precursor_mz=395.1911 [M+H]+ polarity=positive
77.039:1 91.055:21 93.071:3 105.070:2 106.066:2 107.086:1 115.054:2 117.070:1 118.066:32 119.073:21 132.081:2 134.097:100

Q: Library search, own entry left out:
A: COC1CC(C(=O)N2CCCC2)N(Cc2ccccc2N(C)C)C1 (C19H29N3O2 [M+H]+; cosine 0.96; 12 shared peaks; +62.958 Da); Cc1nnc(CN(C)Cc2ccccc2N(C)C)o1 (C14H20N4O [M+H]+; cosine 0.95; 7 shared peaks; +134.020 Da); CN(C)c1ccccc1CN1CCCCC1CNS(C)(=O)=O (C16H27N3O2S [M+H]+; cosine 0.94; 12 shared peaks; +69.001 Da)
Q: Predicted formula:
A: C22H26N4OS
Q: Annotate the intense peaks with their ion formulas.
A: 134.097 C9H12N+; 119.073 C8H9N+; 118.066 C8H8N+; 91.055 C7H7+
Q: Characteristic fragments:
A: 91.055 = benzyl/tropylium
Q: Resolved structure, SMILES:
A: CN(Cc1csc(CNC(=O)c2ccccc2)n1)Cc1ccccc1N(C)C
Q: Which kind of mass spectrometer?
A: Bruker timsTOF Pro 2
Q: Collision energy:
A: 60 eV
Q: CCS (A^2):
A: 194.0
